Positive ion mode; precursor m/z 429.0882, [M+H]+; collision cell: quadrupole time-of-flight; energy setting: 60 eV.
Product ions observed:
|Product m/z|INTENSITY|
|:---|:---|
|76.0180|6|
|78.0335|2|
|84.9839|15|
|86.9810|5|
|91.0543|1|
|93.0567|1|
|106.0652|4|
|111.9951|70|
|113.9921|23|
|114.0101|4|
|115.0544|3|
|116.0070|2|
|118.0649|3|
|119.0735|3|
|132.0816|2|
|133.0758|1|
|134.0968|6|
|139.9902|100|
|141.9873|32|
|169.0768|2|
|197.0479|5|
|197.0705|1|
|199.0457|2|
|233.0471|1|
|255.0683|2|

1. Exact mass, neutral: 428.0807
2. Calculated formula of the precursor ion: C21H19Cl2N4O2+
3. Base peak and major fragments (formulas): 197.0479 C9H10ClN2O+; 139.9902 C6H3ClNO+; 134.0968 C9H12N+; 111.9951 C5H3ClN+; 76.0180 C5H2N+
4. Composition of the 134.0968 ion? C9H12N+
5. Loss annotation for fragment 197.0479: C12H9ClN2O
6. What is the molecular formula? C21H18Cl2N4O2
7. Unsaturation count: 14
8. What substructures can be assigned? amide; benzene ring; pyridine; aryl chloride
9. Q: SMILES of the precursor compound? CC(CN(C(=O)c1ccncc1Cl)c1ccccc1)NC(=O)c1ccncc1Cl
10. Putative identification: 3-chloro-N-{1-[1-(3-chloropyridin-4-yl)-N-phenylformamido]propan-2-yl}pyridine-4-carboxamide
